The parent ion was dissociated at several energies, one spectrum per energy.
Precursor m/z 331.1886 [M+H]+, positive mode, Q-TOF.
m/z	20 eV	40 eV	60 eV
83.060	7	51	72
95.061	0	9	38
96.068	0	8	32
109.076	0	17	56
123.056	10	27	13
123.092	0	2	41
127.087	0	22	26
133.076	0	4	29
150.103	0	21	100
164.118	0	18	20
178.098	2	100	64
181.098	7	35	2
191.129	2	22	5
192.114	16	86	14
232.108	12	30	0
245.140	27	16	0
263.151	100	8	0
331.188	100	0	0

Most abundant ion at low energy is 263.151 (C13H19N4O2+); at high energy it is 150.103 (C8H12N3+).
{"fragments": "263.151 C13H19N4O2+, 245.140 C13H17N4O+, 232.108 C12H14N3O2+, 192.114 C10H14N3O+, 191.129 C10H15N4+, 181.098 C9H13N2O2+, 178.098 C9H12N3O+, 164.118 C9H14N3+", "formula": "C16H22N6O2", "smiles": "Cn1ccnc1C1C(NC(=O)CCn2cccn2)CCC(=O)N1C"}
